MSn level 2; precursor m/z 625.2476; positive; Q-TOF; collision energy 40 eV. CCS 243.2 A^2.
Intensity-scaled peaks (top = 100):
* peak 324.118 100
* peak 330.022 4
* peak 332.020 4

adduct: [2M+Na]+
neutral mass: 301.1290
formula: C15H18F3NO2
